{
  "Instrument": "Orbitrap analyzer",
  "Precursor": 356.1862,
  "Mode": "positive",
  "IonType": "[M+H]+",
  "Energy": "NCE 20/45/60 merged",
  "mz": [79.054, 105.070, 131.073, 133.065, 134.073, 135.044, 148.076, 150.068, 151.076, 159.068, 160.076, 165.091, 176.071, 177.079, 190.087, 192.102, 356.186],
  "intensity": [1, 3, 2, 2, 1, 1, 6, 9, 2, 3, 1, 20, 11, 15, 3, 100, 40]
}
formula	C21H25NO4
class	Alkaloids and derivatives > Protoberberine alkaloids and derivatives
name	Rotundine
smiles	c1(OC)ccc2c(c1OC)CN1CCc3cc(OC)c(OC)cc3C1C2
reported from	Corydalis cava, Stephania venosa and 49 more
